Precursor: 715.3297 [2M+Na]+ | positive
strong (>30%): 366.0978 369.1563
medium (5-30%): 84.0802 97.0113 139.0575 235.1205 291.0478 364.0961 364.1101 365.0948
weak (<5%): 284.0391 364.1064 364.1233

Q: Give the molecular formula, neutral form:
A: C19H23FN2O3
Q: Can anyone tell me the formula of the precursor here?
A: C38H46F2N4NaO6+
Q: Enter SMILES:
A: COc1ccc(CN2CCC(NC(=O)c3ccc(C)o3)CC2)cc1F
Q: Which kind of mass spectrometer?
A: Bruker timsTOF Pro 2
Q: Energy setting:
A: 60 eV
Q: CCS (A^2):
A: 261.4
